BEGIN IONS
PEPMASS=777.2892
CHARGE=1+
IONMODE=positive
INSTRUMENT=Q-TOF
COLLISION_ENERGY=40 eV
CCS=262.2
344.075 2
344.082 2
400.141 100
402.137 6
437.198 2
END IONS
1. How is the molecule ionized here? [2M+Na]+
2. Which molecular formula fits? C19H24ClN3O3
